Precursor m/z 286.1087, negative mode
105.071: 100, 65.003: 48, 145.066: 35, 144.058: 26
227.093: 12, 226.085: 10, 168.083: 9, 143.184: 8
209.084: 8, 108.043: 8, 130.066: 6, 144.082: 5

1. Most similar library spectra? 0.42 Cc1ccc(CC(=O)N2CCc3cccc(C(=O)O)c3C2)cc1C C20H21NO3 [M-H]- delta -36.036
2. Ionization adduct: [M-H]-
3. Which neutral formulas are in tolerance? C16H17NO4 (+0.8 ppm), C14H19F2NOS (+1.5 ppm), C10H18N5O3P (+4.4 ppm), C7H22N5O3PS (-7.4 ppm), C14H14FN5O (-7.9 ppm); 29 CHNOPSFCl formulas within 10 ppm
4. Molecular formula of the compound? C16H17NO4
5. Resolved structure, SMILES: Cc1ccc(C)c(CN(C)C(=O)c2cc(C(=O)O)co2)c1
6. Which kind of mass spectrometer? Bruker timsTOF Pro 2
7. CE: 60 eV
8. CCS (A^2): 181.3
